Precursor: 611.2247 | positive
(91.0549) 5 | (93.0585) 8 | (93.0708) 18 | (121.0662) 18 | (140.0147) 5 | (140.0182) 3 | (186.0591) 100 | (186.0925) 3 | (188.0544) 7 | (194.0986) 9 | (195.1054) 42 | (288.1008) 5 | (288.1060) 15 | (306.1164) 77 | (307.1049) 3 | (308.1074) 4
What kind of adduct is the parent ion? [2M+H]+
Elemental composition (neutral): C16H19NO3S
Note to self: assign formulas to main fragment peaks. 306.1164 C16H20NO3S+, 186.0591 C8H12NO2S+, 93.0708 C7H9+
Telltale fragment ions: 91.0549 = benzyl/tropylium
Index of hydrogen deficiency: 8
Candidate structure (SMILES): CCS(=O)(=O)c1ccc(NCc2ccccc2CO)cc1
Which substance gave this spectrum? [2-({[4-(ethanesulfonyl)phenyl]amino}methyl)phenyl]methanol
Instrument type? Bruker timsTOF Pro 2
Collision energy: stepped 20/40/60 eV
Collision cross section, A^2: 237.1
